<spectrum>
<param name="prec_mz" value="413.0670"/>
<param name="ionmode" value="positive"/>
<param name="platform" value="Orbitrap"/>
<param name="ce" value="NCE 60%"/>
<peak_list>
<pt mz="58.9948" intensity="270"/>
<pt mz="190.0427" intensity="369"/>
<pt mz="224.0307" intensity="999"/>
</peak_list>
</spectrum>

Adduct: [M+H]+
Formula: C18H16N6S3
Smiles: Nc1nc(SCc2nnc(Nc3ccccc3)s2)nc2sc3c(c12)CCC3
